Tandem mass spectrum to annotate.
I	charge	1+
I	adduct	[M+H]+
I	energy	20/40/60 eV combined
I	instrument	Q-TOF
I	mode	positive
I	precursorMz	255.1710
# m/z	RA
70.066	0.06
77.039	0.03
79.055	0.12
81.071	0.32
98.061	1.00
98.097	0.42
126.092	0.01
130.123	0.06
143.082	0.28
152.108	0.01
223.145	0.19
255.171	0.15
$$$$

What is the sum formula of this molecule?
C13H22N2O3
Structure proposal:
COCC1(CNC(=O)C2CCCC(=O)N2)CCC1
